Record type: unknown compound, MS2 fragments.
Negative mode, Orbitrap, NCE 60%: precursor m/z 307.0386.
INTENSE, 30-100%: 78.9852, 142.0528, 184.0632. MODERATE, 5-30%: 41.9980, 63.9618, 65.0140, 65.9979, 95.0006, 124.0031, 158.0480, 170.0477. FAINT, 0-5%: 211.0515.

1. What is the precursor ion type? [M-H]-
2. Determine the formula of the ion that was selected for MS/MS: C13H11N2O5S-
3. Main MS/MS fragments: 142.0528 C9H6N2-, 78.9852 CH3O2S-, 63.9618 O2S-
4. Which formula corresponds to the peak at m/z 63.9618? O2S-
5. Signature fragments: 41.9980 = cyanate
6. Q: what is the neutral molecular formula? C13H12N2O5S
7. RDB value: 9
8. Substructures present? ester, methoxy, benzene ring, pyrimidine
9. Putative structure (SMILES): COC(=O)c1c(S(C)(=O)=O)[nH]c(-c2ccccc2)nc1=O
